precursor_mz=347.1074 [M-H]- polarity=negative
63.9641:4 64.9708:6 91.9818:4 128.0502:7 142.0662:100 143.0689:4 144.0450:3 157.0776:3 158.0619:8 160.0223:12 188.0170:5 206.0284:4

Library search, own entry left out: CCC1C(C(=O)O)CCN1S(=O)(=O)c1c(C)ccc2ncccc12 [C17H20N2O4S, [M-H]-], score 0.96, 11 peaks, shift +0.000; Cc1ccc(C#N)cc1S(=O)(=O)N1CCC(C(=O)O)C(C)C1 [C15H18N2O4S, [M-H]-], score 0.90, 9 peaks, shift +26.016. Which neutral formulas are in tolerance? C17H20N2O4S (+0.9 ppm), C16H18FN4O2P (-1.3 ppm), C10H26ClN4O3PS (-1.4 ppm), C18H21FN2S2 (+4.8 ppm), C23H15F3 (+6.0 ppm); 90 CHNOPSFCl formulas within 10 ppm. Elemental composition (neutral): C17H20N2O4S. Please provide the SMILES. O=C(O)C1CCN(S(=O)(=O)c2c(C)ccc3cccnc23)C1CC. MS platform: Bruker timsTOF Pro 2. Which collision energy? 60 eV. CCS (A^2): 180.2.
